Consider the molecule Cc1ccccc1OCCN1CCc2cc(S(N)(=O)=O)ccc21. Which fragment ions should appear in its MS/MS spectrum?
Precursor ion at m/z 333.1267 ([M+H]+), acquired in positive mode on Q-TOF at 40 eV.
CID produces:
<m_z>117.058 130.066 132.081 144.082 145.090 198.047 209.039 225.070</m_z>
<relInt>5 27 14 42 100 5 2 67</relInt>
<ion>"C8H7N+" "C9H8N+" "C9H10N+" "C10H10N+" "C10H11N+" "" "" "C10H13N2O2S+"</ion>
CCS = 184.1
